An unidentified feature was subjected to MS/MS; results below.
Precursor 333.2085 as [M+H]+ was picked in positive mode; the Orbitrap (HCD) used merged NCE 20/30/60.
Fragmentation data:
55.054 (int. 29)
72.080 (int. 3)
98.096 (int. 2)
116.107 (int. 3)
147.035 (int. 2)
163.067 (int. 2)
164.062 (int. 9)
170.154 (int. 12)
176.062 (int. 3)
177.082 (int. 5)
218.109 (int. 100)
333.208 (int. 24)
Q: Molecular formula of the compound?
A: C18H25FN4O
Q: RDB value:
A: 8
Q: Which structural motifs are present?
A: tertiary amine; aniline nitrogen; benzene ring; morpholine; pyrimidine; aryl fluoride
Q: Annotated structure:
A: c1(NCC(C)(C)N2CC(C)OC(C)C2)ncnc2ccc(F)cc12
